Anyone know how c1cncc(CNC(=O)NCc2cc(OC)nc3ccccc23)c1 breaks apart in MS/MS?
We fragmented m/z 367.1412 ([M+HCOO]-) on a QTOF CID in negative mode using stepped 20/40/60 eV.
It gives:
Abundant | 187.087 [C11H11N2O-] / 321.136 [C18H17N4O2-]
Less abundant | 145.054 / 158.060 [C10H8NO-] / 171.054 [C10H7N2O-]
Low abundance | 172.062 / 213.069 [C12H9N2O2-]
CCS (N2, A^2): 192.4
